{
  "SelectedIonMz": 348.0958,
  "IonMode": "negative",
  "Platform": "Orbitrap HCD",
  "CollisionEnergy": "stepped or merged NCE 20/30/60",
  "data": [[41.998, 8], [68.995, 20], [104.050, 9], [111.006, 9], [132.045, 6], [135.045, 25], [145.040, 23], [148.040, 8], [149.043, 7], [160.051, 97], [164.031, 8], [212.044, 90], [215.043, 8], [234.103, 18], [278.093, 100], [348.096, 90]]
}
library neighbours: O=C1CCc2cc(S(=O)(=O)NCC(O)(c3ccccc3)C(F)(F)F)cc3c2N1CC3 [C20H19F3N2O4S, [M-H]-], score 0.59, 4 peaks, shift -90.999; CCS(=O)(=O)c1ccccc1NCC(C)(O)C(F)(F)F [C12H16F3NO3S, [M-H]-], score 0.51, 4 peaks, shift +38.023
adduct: [M-H]-
formula: C17H14F3N3O2
fragments: 278.093 C16H12N3O2-, 212.044 C9H5F3N3-, 160.051 C8H6N3O-
smiles: FC(F)(F)C1(O)CC(c2ccncc2)=NN1C(=O)c1cccc(C)c1
